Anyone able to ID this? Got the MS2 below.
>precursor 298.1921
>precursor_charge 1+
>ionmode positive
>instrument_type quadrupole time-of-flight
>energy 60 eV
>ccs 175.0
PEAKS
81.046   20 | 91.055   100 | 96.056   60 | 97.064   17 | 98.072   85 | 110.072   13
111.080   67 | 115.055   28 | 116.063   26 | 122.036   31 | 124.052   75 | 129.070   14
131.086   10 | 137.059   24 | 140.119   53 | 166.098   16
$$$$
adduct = [M+H]+
neutral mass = 297.1841
fragments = 124.052 C5H6N3O+; 98.072 C4H8N3+; 91.055 C7H7+
formula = C18H23N3O
rdbe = 9
smiles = CCCc1cc(NC(=O)CC2CC2c2ccccc2)n(C)n1
